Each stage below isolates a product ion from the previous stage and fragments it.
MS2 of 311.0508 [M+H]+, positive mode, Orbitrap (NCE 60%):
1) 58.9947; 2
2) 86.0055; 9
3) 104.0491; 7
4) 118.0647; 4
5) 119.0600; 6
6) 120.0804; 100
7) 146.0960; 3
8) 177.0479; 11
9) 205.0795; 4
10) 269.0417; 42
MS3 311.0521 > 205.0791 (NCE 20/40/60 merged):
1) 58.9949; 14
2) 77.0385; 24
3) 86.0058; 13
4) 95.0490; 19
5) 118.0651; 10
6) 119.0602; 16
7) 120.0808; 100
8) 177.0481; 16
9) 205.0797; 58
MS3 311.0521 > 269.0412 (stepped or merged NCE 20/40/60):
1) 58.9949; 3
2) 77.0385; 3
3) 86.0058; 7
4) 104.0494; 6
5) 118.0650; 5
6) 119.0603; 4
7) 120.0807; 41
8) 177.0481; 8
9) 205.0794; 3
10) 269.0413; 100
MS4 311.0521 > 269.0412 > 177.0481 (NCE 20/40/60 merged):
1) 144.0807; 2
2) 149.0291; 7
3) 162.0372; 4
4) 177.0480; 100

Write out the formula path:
C13H15N2O3S2+ -(C2H2O3S)-> C11H13N2S+
C13H15N2O3S2+ -(C2H2O)-> C11H13N2O2S2+ -(C2H4O2S)-> C9H9N2S+
Suggest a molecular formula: C13H14N2O3S2
Which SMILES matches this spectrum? CC(=O)N=C1SC2CS(=O)(=O)CC2N1c1ccccc1
